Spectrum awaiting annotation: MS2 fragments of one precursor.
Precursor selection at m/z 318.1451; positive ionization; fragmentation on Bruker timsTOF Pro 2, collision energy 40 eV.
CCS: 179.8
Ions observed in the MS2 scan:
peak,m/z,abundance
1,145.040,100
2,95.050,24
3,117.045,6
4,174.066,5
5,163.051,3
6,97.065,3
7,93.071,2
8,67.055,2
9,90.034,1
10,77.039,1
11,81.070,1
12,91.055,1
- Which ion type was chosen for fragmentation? [M+H]+
- Top-ranked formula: C16H19N3O4
- Compound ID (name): 3-({imidazo[1,2-a]pyridin-2-yl}formamido)-2-(oxan-4-yl)propanoic acid
- Structure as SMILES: O=C(NCC(C(=O)O)C1CCOCC1)c1cn2ccccc2n1
